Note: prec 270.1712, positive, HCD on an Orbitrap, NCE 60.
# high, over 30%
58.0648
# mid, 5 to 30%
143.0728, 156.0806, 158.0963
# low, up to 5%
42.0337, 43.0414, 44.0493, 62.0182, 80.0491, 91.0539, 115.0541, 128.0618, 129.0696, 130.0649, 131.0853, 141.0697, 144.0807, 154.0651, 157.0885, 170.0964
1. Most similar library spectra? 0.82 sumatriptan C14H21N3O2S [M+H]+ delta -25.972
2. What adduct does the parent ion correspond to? [M+H]+
3. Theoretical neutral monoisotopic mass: 269.1640
4. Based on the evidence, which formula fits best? C15H19N5
5. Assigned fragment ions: 158.0963 C11H12N+; 157.0885 C11H11N+; 156.0806 C11H10N+; 143.0728 C10H9N+; 58.0648 C3H8N+
6. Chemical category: Tryptamines and derivatives
7. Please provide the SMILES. CN(C)CCc1c[nH]c2ccc(Cn3cncn3)cc12
8. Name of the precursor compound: rizatriptan
